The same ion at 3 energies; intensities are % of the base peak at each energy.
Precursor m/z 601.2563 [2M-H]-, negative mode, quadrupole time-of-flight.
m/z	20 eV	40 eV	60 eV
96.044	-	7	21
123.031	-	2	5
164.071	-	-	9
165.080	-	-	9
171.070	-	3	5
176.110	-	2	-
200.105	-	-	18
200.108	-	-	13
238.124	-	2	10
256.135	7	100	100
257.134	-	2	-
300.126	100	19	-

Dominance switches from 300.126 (C17H18NO4-) to 256.135 (C16H18NO2-) across the collision energy range.
Fragments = 300.126 C17H18NO4-, 256.135 C16H18NO2-, 238.124 C16H16NO-, 96.044 C5H6NO-
Formula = C17H19NO4
Smiles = CC(C)(Cc1ccccc1)C(=O)NCc1ccc(C(=O)O)o1
Name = 5-[(2-benzyl-2-methylpropanamido)methyl]furan-2-carboxylic acid
